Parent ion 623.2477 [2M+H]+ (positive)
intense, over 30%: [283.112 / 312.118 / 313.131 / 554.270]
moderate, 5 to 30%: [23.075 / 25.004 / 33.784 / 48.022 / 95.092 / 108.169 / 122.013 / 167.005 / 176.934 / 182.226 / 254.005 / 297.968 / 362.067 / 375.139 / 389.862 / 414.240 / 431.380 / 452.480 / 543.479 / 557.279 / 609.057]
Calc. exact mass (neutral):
311.1191
Deduce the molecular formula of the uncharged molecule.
C15H21NO4S
Any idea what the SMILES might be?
COc1cccc(C(=O)N2CCCC(CS(C)(=O)=O)C2)c1
Identified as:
3-(methanesulfonylmethyl)-1-(3-methoxybenzoyl)piperidine
Which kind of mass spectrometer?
Bruker timsTOF Pro 2
Which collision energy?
20/40/60 eV combined
CCS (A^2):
228.4
